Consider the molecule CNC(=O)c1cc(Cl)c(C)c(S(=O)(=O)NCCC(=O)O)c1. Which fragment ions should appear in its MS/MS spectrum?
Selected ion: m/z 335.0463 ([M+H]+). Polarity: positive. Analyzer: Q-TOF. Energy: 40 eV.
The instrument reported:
	77.040: 3 (C6H5+)
	113.016: 14
	123.000: 3
	141.011: 3
	150.995: 9
	154.043: 64 (C8H9ClN+)
	169.006: 3
	182.037: 100 (C9H9ClNO+)
	214.957: 6 (C8H4ClO3S+)
	232.968: 2
	245.999: 3 (C9H9ClNO3S+)
	275.026: 4 (C10H12ClN2O3S+)
